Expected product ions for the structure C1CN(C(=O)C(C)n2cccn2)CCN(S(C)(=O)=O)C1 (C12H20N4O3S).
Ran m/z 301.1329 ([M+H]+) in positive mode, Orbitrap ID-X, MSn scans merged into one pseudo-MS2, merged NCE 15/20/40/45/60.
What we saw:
55.0177	8	C3H3O+
68.0493	8	C4H6N+
95.0602	64	C5H7N2+
98.0836	11	C5H10N2+
101.1072	14	C5H13N2+
179.0849	34	C6H15N2O2S+
233.0956	10	C9H17N2O3S+
301.1330	100	C12H21N4O3S+
